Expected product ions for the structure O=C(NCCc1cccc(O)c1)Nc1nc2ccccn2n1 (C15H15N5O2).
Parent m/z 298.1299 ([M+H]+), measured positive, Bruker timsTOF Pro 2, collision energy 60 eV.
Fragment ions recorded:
* 161.047 -> 45
* 135.067 -> 100
* 119.048 -> 12
* 118.040 -> 17
* 108.056 -> 12
* 103.055 -> 14
* 94.053 -> 24
* 93.045 -> 42
* 91.054 -> 7
* 80.050 -> 8
* 78.034 -> 9
* 77.039 -> 21
